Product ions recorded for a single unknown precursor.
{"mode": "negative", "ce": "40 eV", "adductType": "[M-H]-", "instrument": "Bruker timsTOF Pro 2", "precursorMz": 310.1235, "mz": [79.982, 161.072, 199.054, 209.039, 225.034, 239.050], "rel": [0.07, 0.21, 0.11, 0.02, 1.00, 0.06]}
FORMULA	C14H21N3O3S
SMILES	Cc1cc(S(N)(=O)=O)cc(NC(=O)CN(C)C2CC2)c1C
